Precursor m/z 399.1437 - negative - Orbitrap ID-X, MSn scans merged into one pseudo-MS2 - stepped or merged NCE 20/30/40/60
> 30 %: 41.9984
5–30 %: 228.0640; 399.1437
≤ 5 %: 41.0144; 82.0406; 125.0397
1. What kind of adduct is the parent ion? [M-H]-
2. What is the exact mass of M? 400.1511
3. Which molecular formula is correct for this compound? C21H19F3N4O
4. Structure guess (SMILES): Cc1nc(C(NC(=O)C2CC2c2ccc(C(F)(F)F)cc2)c2ccccc2)n[nH]1
5. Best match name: N-[(5-methyl-1H-1,2,4-triazol-3-yl)(phenyl)methyl]-2-[4-(trifluoromethyl)phenyl]cyclopropane-1-carboxamide
